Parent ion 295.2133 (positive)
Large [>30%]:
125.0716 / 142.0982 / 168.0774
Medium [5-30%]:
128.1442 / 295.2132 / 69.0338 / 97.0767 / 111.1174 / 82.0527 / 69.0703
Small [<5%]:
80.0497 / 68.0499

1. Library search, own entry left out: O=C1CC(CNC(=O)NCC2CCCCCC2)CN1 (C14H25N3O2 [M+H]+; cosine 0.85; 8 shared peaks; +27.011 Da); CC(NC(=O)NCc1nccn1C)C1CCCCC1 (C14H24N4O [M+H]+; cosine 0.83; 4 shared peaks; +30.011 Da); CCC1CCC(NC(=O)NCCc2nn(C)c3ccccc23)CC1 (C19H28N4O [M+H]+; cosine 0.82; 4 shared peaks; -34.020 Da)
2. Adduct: [M+H]+
3. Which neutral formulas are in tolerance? C15H26N4O2 (+1.5 ppm), C13H31N2O3P (-4.1 ppm), C14H31ClN2O2 (-4.7 ppm), C14H30O6 (+6.1 ppm), C12H30N4O2S (-9.9 ppm); 10 CHNOPSFCl formulas within 10 ppm
4. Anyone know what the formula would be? C15H26N4O2
5. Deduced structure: CCC1(CNC(=O)NCCCc2nc(C)no2)CCCC1
6. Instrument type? Bruker timsTOF Pro 2
7. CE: 20/40/60 eV combined
8. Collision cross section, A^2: 176.4
